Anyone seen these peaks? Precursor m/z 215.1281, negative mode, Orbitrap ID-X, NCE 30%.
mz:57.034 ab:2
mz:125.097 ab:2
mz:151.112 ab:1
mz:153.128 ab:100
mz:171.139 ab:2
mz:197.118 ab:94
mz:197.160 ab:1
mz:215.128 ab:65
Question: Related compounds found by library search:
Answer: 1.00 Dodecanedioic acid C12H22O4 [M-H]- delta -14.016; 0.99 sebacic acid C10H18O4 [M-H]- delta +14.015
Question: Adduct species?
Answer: [M-H]-
Question: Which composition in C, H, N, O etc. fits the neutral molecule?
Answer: C11H20O4
Question: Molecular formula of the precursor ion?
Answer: C11H19O4-
Question: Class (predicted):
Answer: Fatty acids and conjugates
Question: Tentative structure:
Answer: C(=O)(O)CCCCCCCCCC(=O)O
Question: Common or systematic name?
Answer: Undecanedioic acid
